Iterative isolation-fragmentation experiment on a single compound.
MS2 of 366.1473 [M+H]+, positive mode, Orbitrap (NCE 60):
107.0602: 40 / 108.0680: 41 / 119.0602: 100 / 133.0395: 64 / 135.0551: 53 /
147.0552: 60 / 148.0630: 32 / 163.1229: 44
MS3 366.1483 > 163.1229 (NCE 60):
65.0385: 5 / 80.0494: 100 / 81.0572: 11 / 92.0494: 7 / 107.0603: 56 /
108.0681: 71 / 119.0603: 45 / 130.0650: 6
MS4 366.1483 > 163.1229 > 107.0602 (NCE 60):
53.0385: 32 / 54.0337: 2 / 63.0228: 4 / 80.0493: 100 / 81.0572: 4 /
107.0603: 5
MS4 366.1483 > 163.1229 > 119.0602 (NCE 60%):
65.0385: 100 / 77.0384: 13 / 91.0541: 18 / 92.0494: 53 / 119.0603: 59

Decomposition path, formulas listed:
C17H24N3O4S+ -(C7H9NO4S)-> C10H15N2+ -(C4H8)-> C6H7N2+
C17H24N3O4S+ -(C7H9NO4S)-> C10H15N2+ -(C3H8)-> C7H7N2+
Formula: C17H23N3O4S
Smiles: CSCCC(NC(=O)N1c2ccccc2NC(=O)C1C(C)C)C(=O)O
